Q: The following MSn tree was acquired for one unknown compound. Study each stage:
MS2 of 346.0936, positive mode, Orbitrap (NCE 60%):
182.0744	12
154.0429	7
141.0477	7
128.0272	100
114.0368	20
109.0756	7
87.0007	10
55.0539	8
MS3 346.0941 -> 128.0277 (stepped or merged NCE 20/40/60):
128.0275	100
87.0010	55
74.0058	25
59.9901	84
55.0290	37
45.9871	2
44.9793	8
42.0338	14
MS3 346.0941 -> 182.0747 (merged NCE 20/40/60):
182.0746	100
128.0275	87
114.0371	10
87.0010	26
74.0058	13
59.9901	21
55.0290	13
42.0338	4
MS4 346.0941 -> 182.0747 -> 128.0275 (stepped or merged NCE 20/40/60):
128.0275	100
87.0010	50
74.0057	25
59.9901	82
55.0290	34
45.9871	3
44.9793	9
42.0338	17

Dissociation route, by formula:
C13H15F3N5OS+ -(C9H9F3N2O)-> C4H6N3S+
C13H15F3N5OS+ -(C5H3F3N2O)-> C8H12N3S+ -(C4H6)-> C4H6N3S+
Q: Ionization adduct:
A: [M+H]+
Q: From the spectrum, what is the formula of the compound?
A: C13H14F3N5OS
Q: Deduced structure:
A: Cc1nsc(N2CCC(Oc3nccc(C(F)(F)F)n3)CC2)n1
